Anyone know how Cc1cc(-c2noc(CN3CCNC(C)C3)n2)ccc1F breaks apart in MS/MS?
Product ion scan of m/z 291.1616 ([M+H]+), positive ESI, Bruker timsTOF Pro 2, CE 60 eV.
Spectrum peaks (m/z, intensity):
mz,int (%)
65.0369,4
67.0409,6
68.0522,3
70.0657,28
72.0803,5
77.0399,3
80.0488,4
82.0651,35
83.0601,11
84.0819,3
94.0650,3
96.0821,5
97.0549,3
98.0841,100
109.0780,7
111.0901,3
113.1081,12
114.0924,22
125.0806,4
126.0905,5
CCS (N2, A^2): 170.8
